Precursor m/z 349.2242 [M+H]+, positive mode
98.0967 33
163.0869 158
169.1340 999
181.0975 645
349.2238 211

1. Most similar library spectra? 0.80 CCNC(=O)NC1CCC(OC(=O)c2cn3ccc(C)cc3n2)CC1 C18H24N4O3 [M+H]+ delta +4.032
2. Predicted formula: C18H28N4O3
3. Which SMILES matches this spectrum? CCNC(=O)NC1CCC(OC(=O)c2nc(C)n3c2CCCC3)CC1
4. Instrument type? Bruker timsTOF Pro 2
5. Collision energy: 20 eV
6. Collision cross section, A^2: 185.7
